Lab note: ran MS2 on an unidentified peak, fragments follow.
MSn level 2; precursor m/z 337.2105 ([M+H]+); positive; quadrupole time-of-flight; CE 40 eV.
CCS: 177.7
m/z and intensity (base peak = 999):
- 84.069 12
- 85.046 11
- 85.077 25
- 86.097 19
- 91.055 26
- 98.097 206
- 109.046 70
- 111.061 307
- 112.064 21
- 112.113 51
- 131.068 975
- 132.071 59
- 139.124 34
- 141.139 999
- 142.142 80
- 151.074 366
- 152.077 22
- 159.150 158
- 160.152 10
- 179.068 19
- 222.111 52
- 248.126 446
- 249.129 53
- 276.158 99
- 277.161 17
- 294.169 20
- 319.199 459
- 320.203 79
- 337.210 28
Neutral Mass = 336.2025
Precursor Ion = C16H28F3N2O2+
Fragments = 319.199 C16H26F3N2O+, 248.126 C12H17F3NO+, 151.074 C7H10F3+, 141.139 C8H17N2+, 131.068 C7H9F2+
Neutral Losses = H2O (water) to 319.199
Formula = C16H27F3N2O2
Rdbe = 3
Groups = amide, alcohol, tertiary amine, piperazine, trifluoromethyl
Smiles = C1(C(=O)N2CCN(CC(C)(C)O)CC2)CCCCC1C(F)(F)F
